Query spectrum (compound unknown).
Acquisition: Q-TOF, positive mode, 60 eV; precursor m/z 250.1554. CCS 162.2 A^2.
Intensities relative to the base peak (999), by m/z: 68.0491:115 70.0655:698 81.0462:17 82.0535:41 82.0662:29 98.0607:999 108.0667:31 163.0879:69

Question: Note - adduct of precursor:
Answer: [M+H-CH3OH]+
Question: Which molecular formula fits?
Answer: C14H23N3O3
Question: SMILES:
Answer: CCC(CC)(OC)c1noc(C2CCN(C(C)=O)C2)n1
Question: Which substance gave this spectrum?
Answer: 1-{3-[3-(3-methoxypentan-3-yl)-1,2,4-oxadiazol-5-yl]pyrrolidin-1-yl}ethan-1-one
